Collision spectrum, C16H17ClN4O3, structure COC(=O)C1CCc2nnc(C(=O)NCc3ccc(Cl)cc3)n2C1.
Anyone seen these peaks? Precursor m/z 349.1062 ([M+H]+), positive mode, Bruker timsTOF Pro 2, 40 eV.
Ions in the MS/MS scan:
(78.0346, 3), (80.0505, 3), (87.0560, 4), (95.0613, 7), (96.0453, 8), (108.0454, 5), (120.0570, 2), (122.0720, 65) [C6H8N3+], (125.0161, 81) [C7H6Cl+], (150.0670, 65) [C7H8N3O+], (182.0936, 100), (317.0812, 3) [C15H14ClN4O2+], (349.1075, 51) [C16H18ClN4O3+]
